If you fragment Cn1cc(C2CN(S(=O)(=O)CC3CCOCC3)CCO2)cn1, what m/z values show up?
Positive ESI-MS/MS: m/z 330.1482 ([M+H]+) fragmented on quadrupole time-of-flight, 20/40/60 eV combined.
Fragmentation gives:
Dominant [30-100%] at m/z 167.1060 / 330.1487 [C14H24N3O4S+] / 136.0876 [C7H10N3+] / 163.0433 [C6H11O3S+].
Intermediate [5-30%] at m/z 111.0563 [C5H7N2O+] / 109.0770 [C6H9N2+] / 83.0606 [C4H7N2+] / 107.0610 [C6H7N2+] / 81.0703 [C6H9+] / 95.0609 [C5H7N2+] / 99.0812 [C6H11O+] / 166.0983 [C8H12N3O+].
Minor [0-5%] at m/z 125.0721 [C6H9N2O+] / 79.0539 [C6H7+] / 68.0499 [C4H6N+] / 105.0458 [C6H5N2+] / 80.0499 [C5H6N+] / 123.0774 / 69.0693 [C5H9+] / 119.0602 [C7H7N2+].
CCS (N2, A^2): 180.2
